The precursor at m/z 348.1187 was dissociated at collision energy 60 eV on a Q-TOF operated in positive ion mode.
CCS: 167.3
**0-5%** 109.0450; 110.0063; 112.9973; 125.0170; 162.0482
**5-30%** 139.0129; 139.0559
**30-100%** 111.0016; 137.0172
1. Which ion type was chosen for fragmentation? [M+H]+
2. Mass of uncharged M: 347.1104
3. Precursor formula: C17H19FN3O2S+
4. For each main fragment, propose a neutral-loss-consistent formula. 139.0559 C8H8FO+, 137.0172 C6H5N2S+
5. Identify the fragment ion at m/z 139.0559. C8H8FO+
6. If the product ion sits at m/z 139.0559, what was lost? C9H11N3OS
7. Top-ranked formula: C17H18FN3O2S
8. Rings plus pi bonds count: 10
9. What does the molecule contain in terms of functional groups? amide, methoxy, benzene ring, imidazole, thiazole, aryl fluoride
10. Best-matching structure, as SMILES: COc1ccc(CCCC(=O)NCc2cn3ccsc3n2)cc1F
